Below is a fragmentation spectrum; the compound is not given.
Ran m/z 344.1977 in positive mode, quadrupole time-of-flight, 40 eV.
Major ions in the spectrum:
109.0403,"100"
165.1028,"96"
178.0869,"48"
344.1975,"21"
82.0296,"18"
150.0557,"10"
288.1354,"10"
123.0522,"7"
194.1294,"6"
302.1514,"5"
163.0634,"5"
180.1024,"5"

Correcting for [M+H]+, the parent compound comes out at 344.1977 - 1.0073 = 343.1904 Da.
My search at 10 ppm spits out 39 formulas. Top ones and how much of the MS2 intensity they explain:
C12H25N9OS +0.4 ppm, 98%
C16H26FN3O4 -0.9 ppm, 93%
C19H25N3O3 +2.4 ppm, 98%
C14H26ClN7O +4.9 ppm, 98%
C13H26N7O2P +5.4 ppm, 98%
Tied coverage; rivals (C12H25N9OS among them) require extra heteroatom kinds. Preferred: C19H25N3O3, +2.4 ppm, RDBE 9.
Which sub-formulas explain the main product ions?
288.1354 C15H18N3O3+, loss of butene (C4H8)
194.1294 C10H16N3O+, loss of C9H10O2
178.0869 C10H12NO2+, loss of C9H14N2O
165.1028 C9H13N2O+, loss of C10H13NO2
150.0557 C8H8NO2+, loss of C11H18N2O
109.0403 C5H5N2O+, loss of C14H21NO2
82.0296 C4H4NO+, loss of C15H22N2O2
Result: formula C19H25N3O3, SMILES COc1ccc2c(c1)N(C(=O)c1cn(C)nc1C(C)(C)C)CC(C)O2
